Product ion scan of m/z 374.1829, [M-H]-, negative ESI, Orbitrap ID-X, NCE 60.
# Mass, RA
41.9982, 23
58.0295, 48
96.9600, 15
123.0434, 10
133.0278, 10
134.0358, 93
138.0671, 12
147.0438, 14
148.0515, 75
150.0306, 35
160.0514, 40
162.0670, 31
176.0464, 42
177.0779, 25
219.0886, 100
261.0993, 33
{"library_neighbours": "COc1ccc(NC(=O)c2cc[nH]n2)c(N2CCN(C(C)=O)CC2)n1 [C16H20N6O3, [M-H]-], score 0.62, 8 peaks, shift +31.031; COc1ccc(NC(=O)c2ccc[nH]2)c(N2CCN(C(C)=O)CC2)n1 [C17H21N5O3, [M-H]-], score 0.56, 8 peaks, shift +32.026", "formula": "C18H25N5O4", "fragments": "219.0886 C10H11N4O2-, 176.0464 C8H6N3O2-, 148.0515 C7H6N3O-, 134.0358 C6H4N3O-, 58.0295 C2H4NO-", "diagnostic_ions": "41.9982 = cyanate", "groups": "amide; lactam; methoxy; pyridine; piperazine", "smiles": "COc1ccc(NC(=O)C2CCNC(=O)C2)c(N2CCN(C(C)=O)CC2)n1"}
